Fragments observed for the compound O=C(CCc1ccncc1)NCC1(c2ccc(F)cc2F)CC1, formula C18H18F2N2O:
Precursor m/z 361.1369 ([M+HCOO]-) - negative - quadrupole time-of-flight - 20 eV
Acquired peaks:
> 30 % | 132.0449 [C8H6NO-]	162.0725 [C10H9FN-]	295.1249 [C18H16FN2O-]
5–30 % | 104.0503 [C7H6N-]
≤ 5 % | 147.0491 [C9H6FN-]	298.0720
